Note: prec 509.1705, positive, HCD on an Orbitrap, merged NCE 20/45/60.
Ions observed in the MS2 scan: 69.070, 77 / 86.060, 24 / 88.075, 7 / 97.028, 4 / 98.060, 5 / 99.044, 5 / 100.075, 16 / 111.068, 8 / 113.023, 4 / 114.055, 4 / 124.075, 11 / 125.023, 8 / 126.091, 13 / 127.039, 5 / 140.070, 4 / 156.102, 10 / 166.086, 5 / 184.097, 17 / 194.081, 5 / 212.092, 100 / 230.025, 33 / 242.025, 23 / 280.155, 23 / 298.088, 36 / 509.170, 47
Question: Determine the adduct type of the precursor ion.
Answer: [M+H]+
Question: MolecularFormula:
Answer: C25H27F3N2O4S
Question: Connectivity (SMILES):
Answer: O=c1cc(CN2CCOCC2)occ1OCCCCCSc1ccnc2cc(C(F)(F)F)ccc12
